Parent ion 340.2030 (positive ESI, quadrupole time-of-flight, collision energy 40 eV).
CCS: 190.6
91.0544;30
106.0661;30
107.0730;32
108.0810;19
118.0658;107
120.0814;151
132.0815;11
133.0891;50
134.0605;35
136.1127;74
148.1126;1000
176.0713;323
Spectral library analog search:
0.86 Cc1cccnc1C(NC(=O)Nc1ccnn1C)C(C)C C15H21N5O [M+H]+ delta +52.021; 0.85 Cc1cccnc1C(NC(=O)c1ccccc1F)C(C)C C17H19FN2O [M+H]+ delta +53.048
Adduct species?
[M+H]+
Which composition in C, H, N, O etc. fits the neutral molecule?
C20H25N3O2
Product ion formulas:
176.0713 C10H10NO2+; 148.1126 C10H14N+; 136.1127 C9H14N+; 134.0605 C8H8NO+; 133.0891 C9H11N+; 120.0814 C8H10N+; 118.0658 C8H8N+; 107.0730 C7H9N+
Output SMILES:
CCN(C)c1ccccc1CNC(=O)c1ccc(CNC(C)=O)cc1
